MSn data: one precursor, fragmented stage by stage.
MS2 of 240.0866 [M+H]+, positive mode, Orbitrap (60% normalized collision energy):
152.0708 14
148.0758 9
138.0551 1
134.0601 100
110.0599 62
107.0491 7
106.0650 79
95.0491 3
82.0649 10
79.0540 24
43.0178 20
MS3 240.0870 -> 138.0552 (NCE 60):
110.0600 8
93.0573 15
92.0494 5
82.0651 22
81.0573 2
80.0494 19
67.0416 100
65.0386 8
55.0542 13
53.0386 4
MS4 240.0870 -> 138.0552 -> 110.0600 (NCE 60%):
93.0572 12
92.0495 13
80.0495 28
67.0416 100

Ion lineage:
C11H14NO5+ -(C4H6O3)-> C7H8NO2+ -(CO)-> C6H8NO+
Formula: C11H13NO5
Smiles: CC(=O)c1[nH]cc(CCC(=O)O)c1CC(=O)O
Name: 3-[5-acetyl-4-(carboxymethyl)-1H-pyrrol-3-yl]propanoic acid
